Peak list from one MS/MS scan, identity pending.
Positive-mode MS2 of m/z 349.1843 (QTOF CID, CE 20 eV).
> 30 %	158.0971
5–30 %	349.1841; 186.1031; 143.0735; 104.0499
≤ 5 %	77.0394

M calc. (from [M+H]+): 349.1843 - 1.0073 = 348.1770 Da
formula_candidates=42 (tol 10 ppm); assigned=C18H22F2N4O; error=+2.5 ppm; rdbe=9
Taking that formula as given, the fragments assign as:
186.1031 C11H12N3+, loss of C7H11F2NO
158.0971 C8H13FNO+, loss of C10H10FN3
Product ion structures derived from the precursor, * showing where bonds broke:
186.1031 *C(C)(C)c1cn(-c2ccccc2)nn1
In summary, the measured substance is c1ccccc1-n1cc(C(C)(C)NC(=O)C2CCCC(F)(F)C2)nn1, of composition C18H22F2N4O.
